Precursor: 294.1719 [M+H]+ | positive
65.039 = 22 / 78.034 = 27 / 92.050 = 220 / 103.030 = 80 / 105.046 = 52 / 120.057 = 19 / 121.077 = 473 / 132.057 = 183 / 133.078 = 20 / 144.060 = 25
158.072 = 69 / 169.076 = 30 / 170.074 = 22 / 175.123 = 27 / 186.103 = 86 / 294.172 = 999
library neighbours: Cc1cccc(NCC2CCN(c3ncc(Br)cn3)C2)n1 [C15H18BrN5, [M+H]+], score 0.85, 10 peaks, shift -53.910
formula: C17H19N5
smiles: Cc1cccc(NCC2CCN(c3ncccc3C#N)C2)n1
instrument: Bruker timsTOF Pro 2
collision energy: stepped 20/40/60 eV
ccs: 164.9
